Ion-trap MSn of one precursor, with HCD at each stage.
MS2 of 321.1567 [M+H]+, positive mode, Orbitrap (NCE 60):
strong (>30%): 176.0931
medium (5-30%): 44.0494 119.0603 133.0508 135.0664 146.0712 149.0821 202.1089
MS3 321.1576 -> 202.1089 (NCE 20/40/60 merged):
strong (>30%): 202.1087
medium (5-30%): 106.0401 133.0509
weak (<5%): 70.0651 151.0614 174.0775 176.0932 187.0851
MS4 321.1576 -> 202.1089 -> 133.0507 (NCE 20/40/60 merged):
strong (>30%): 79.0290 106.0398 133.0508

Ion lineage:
C16H17N8+ -(C6H5N3)-> C10H12N5+ -(C4H7N)-> C6H5N4+
Question: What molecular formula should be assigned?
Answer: C16H16N8
Question: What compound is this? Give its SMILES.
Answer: Cn1cnc2c(N3CCN(c4cnccc4C#N)CC3)ncnc21
